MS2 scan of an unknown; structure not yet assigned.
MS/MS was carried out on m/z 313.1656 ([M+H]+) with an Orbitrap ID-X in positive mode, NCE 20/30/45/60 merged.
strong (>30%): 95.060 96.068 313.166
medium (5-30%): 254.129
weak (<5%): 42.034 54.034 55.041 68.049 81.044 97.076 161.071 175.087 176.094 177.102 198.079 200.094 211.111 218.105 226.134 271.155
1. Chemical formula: C17H20N4O2
2. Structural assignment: CC(=O)Nc1c(OCc2cncn2C)n(C)c2c(C)cccc12
